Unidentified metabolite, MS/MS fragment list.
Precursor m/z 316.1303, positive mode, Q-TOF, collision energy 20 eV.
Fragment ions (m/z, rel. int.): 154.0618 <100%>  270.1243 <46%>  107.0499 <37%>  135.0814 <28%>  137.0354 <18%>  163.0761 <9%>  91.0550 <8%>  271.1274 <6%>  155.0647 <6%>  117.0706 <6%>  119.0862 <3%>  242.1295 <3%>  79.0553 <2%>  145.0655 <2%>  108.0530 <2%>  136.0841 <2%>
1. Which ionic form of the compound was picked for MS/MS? [M+H]+
2. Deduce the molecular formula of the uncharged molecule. C16H17N3O4
3. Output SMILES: CCC(NC(=O)c1ccc(OC)nn1)(C(=O)O)c1ccccc1
